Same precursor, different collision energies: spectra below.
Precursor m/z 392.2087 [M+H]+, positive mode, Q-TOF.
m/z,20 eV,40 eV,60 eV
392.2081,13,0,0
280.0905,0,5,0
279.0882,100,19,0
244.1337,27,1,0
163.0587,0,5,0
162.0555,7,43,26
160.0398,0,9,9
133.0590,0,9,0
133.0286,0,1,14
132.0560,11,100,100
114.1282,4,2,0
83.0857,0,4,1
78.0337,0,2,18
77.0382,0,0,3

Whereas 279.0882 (C15H11N4O2+) is the most intense fragment under gentle conditions, 132.0560 (C7H6N3+) prevails under harsh ones.
fragments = 279.0882 C15H11N4O2+, 244.1337 C15H18NO2+, 162.0555 C9H8NO2+, 133.0286 C8H5O2+, 132.0560 C7H6N3+, 78.0337 C5H4N+
formula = C22H25N5O2
smiles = CN(C(=O)c1ccccc1C(=O)NCc1nnc2ccccn12)C1CCCCC1
